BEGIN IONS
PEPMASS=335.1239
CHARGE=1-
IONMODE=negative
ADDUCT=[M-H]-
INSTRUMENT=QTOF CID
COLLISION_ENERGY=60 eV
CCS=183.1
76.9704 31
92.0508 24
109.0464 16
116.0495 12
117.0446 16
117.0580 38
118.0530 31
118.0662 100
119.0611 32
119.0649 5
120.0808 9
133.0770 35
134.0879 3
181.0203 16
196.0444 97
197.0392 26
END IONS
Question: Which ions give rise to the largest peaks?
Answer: 197.0392 C8H9N2O2S-; 196.0444 C9H10NO2S-; 133.0770 C8H9N2-; 118.0662 C8H8N-; 117.0580 C8H7N-; 109.0464 C7H6F-; 92.0508 C6H6N-; 76.9704 CHO2S-
Question: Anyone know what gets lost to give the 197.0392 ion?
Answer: C9H11F
Question: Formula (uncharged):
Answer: C17H21FN2O2S
Question: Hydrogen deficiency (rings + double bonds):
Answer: 8
Question: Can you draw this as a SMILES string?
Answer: Cc1cc(F)ccc1CNC(C)c1cccc(NS(C)(=O)=O)c1
